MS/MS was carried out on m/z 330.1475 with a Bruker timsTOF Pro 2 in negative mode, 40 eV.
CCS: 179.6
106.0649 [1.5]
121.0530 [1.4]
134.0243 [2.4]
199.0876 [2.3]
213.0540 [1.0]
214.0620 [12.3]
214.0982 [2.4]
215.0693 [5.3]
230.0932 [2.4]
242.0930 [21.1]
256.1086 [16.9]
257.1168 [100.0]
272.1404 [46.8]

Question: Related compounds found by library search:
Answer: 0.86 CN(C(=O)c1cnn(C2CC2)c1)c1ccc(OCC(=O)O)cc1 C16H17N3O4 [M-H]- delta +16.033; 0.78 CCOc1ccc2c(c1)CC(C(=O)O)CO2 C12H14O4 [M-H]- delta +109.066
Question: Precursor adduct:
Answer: [M-H]-
Question: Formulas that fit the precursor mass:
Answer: C15H26NO5P (-0.3 ppm), C11H27Cl2N5O2 (+1.8 ppm), C17H27ClFNS (+3.3 ppm), C17H21N3O4 (+4.7 ppm), C14H22F5NO2 (-6.9 ppm); 42 CHNOPSFCl formulas within 10 ppm
Question: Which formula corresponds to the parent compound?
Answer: C17H21N3O4
Question: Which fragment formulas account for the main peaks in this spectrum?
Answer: 272.1404 C15H18N3O2-, 256.1086 C14H14N3O2-, 242.0930 C13H12N3O2-
Question: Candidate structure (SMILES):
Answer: Cc1nn(C(C)C)cc1C(=O)N(C)c1ccc(OCC(=O)O)cc1
